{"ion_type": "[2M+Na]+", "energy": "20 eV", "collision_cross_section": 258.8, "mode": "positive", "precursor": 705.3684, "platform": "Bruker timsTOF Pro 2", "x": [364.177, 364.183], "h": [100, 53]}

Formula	C20H24FN3O
